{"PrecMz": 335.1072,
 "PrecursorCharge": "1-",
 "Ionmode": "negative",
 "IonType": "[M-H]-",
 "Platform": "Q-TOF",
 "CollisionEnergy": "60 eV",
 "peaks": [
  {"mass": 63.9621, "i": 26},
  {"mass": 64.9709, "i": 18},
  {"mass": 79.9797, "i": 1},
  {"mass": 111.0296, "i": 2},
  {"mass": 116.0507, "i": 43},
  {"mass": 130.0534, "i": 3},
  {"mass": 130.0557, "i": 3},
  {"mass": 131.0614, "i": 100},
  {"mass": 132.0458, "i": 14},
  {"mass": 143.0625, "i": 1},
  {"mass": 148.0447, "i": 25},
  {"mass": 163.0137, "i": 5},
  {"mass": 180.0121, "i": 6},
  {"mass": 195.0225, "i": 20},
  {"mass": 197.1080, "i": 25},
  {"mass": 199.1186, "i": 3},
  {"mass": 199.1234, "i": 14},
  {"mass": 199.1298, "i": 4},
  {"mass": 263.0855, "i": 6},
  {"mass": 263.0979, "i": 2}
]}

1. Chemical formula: C16H20N2O4S
2. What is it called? 3-[N-cyclopentyl-3-(cyanomethyl)benzenesulfonamido]propanoic acid
3. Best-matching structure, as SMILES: N#CCc1cccc(S(=O)(=O)N(CCC(=O)O)C2CCCC2)c1
